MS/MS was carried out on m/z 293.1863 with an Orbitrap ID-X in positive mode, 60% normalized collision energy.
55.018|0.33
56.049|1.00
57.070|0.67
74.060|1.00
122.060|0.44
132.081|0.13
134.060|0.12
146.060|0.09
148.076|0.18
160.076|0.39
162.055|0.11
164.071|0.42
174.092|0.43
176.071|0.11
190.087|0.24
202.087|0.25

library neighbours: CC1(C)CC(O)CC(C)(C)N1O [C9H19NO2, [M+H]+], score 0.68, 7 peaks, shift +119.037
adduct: [M+H]+
formula: C16H24N2O3
groups: lactam; alcohol; secondary amine; benzene ring
smiles: CC(C)(C)NCC(O)COc1cccc2c1CCC(=O)N2
name: Carteolol
